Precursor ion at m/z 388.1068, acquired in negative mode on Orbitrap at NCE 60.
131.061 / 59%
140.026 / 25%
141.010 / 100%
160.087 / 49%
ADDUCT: [M+HCOO]-
FORMULA: C18H18ClN3O2
SMILES: c1(CCNC(=O)COc2ccc(Cl)cc2C)nc2ccccc2[nH]1
